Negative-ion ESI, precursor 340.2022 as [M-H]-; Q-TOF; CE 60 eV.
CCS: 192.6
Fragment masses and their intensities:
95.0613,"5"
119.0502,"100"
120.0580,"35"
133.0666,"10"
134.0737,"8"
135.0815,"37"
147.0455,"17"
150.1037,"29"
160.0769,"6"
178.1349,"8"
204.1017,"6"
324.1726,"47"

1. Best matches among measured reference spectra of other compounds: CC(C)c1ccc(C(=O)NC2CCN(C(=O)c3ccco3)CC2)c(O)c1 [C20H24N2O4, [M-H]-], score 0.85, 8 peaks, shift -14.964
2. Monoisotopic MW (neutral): 341.2103
3. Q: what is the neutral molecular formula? C20H27N3O2
4. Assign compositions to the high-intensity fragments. 324.1726 C19H22N3O2-, 135.0815 C9H11O-, 119.0502 C8H7O-
5. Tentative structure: CCn1cc(C2CCN(C(=O)c3ccc(C(C)C)cc3O)CC2)cn1
